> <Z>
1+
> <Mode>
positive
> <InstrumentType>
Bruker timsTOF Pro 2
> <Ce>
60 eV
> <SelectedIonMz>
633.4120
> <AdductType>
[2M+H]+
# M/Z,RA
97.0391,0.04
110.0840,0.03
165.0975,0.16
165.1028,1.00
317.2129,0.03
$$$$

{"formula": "C16H24N6O", "rdbe": "8", "smiles": "c1c(C(=O)N2CCCC(n3ccnn3)C2)c(C(C)(C)C)nn1C"}
